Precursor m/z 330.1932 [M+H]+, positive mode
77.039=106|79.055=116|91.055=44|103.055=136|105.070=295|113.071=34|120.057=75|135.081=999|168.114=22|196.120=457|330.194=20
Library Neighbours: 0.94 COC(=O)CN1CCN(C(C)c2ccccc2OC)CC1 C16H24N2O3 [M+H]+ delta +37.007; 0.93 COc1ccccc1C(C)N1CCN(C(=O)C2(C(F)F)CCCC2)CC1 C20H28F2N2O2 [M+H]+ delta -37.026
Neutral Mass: 329.1852
Formula: C17H23N5O2
Smiles: COc1cccc(C(C)N2CCN(C(=O)c3cnnn3C)CC2)c1
Instrument: Bruker timsTOF Pro 2
Collision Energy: 20/40/60 eV combined
Ccs: 187.6
